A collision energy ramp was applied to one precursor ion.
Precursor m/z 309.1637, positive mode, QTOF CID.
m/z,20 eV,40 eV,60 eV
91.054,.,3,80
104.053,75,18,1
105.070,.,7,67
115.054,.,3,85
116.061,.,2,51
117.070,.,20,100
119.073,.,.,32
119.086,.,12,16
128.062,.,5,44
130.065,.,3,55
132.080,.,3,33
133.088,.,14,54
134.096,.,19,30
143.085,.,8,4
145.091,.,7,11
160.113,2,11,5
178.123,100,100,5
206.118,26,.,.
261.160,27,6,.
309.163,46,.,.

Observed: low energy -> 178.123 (C11H16NO+) base peak; high energy -> 117.070 (C9H9+) base peak.
Adduct: [M+H]+
Fragments: 261.160 C15H21N2O2+, 206.118 C12H16NO2+, 178.123 C11H16NO+, 160.113 C11H14N+, 145.091 C7H15NS+, 134.096 C9H12N+, 133.088 C9H11N+, 132.080 C9H10N+
Formula: C16H24N2O2S
Smiles: CSCCC(N)C(=O)N1CCOC(c2ccccc2C)C1
